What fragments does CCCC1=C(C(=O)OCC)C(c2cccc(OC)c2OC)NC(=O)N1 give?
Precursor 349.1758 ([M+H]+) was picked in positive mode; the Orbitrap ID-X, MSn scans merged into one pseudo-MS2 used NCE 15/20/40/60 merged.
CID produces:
289.1439=999
211.1078=577
203.0704=441
183.0768=424
303.1343=380
243.1018=352
216.1148=350
247.0968=342
147.0553=314
165.0664=290
202.0990=275
217.1227=249
